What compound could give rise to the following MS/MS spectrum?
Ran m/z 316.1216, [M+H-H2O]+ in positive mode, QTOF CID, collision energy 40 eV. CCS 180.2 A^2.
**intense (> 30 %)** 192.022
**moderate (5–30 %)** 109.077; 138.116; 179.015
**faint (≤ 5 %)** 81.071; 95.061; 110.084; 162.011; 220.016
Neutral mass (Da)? 333.1244. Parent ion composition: C17H19ClN3O+. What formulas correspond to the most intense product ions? 192.022 C10H7ClNO+; 179.015 C9H6ClNO+; 162.011 C9H5ClN+; 138.116 C8H14N2+; 109.077 C6H9N2+. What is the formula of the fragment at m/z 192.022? C10H7ClNO+. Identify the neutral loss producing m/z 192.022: C7H12N2. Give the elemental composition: C17H20ClN3O2. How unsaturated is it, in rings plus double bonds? 9. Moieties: amide, primary amine, benzene ring, pyridine, aryl chloride. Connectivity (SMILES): NCC1(NC(=O)COc2ccc(Cl)c3cccnc23)CCCC1. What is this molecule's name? N-[1-(aminomethyl)cyclopentyl]-2-[(5-chloroquinolin-8-yl)oxy]acetamide.
